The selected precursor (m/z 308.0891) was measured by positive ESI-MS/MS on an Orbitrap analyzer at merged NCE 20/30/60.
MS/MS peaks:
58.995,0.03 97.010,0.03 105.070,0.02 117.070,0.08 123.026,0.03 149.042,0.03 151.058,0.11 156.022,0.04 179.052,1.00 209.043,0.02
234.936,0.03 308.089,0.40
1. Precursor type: [M+H]+
2. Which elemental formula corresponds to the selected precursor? C14H18N3OS2+
3. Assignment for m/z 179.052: C10H11OS+
4. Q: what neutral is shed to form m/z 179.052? C4H7N3S
5. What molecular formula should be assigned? C14H17N3OS2
6. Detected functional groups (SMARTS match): amide; thiophene
7. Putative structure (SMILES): CCc1nnc(NC(=O)c2csc3c2CCC(C)C3)s1
